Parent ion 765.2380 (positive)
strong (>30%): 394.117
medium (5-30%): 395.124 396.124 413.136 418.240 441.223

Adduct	[2M+Na]+
Formula	C17H18ClN7O
Rdbe	12
Instrument	Bruker timsTOF Pro 2
Collision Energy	40 eV
Ccs	271.1
